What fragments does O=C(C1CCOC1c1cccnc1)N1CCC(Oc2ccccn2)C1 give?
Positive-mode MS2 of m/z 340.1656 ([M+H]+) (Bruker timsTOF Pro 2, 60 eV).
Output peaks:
strong (>30%): 78.035 [C5H4N+] 80.050 [C5H6N+] 96.045 [C5H6NO+] 108.045 [C6H6NO+] 118.066 [C8H8N+] 148.076 [C9H10NO+] 176.071 [C10H10NO2+]
medium (5-30%): 97.029 [C5H5O2+] 117.058 [C8H7N+] 120.082 [C8H10N+] 130.066 [C9H8N+] 159.092 [C10H11N2+]
CCS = 173.1
